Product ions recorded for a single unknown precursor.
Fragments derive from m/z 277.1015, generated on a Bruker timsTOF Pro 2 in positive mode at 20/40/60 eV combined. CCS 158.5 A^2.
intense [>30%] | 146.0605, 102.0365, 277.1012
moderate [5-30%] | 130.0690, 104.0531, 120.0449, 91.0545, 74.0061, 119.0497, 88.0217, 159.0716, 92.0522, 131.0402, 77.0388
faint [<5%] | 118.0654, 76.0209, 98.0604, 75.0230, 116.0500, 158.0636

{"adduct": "[M+H]+", "neutral_mass": "276.0932", "fragments": "146.0605 C9H8NO+; 130.0690 C6H12NS+; 120.0449 C7H6NO+; 119.0497 C8H7O+; 104.0531 C4H10NS+; 102.0365 C4H8NS+; 91.0545 C7H7+; 74.0061 C2H4NS+", "formula": "C14H16N2O2S", "groups": "amide; nitrile; thioether; benzene ring", "smiles": "N#Cc1ccccc1OC(C)C(=O)N1CCSCC1", "name": "2-{[1-oxo-1-(thiomorpholin-4-yl)propan-2-yl]oxy}benzonitrile"}
